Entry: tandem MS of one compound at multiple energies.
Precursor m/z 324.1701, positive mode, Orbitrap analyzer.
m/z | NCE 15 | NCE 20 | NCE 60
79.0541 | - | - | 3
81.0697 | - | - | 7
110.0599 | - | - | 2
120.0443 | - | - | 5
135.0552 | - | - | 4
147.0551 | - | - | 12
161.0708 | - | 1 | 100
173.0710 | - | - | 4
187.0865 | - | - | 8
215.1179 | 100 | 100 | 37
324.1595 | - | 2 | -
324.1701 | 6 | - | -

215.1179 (C13H15N2O+) rules the low-energy spectrum, and 161.0708 (C9H9N2O+) rules the high-energy one.
Adduct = [M+H]+
Fragments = 215.1179 C13H15N2O+; 161.0708 C9H9N2O+; 147.0551 C8H7N2O+
Formula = C19H21N3O2
Smiles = Cc1cc(OCC2CCCN(c3nc4ccccc4o3)C2)ccn1
